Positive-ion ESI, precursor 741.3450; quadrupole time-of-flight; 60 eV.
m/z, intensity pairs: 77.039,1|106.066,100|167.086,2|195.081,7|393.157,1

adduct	[2M+H]+
formula	C24H22N2O2
precursor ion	C48H45N4O4+
smiles	CC1C(=O)Nc2ccccc2CN1C(=O)C1CC1c1ccc2ccccc2c1
name	3-methyl-4-[2-(naphthalen-2-yl)cyclopropanecarbonyl]-2,3,4,5-tetrahydro-1H-1,4-benzodiazepin-2-one
